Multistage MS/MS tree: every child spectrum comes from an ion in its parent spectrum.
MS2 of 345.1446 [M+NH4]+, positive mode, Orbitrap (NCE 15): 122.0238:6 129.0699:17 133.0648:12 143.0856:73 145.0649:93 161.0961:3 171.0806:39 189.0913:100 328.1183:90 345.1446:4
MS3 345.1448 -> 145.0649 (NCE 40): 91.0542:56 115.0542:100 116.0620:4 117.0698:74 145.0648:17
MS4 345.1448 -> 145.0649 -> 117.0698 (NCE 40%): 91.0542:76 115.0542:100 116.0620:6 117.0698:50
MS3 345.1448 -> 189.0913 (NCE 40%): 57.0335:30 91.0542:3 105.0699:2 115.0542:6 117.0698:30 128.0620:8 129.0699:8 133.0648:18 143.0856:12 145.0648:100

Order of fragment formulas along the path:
C18H21N2O5+ -(C8H12N2O4)-> C10H9O+ -(CO)-> C9H9+
C18H21N2O5+ -(C6H8N2O3)-> C12H13O2+
Formula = C18H17NO5
Class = Benzene and substituted derivatives / Nitrobenzenes
Smiles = O=C1OC(COc2ccccc2[N+](=O)[O-])CC1Cc1ccccc1
Name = 3BDO
